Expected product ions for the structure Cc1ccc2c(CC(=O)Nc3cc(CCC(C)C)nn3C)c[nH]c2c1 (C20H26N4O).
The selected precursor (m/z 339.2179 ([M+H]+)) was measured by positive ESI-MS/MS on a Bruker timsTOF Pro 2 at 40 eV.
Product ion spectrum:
98.072: 2 / 124.051: 14 / 144.082: 9 /
168.150: 14 / 194.130: 100
CCS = 192.0
